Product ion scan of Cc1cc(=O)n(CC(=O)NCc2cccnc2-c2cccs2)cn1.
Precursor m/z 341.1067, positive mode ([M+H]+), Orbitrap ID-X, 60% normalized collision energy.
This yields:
- > 30 %: 174.037, 55.018, 123.055, 130.065, 173.030
- 5–30 %: 141.066, 151.050, 111.055, 147.026
- ≤ 5 %: 95.060, 141.057, 191.064
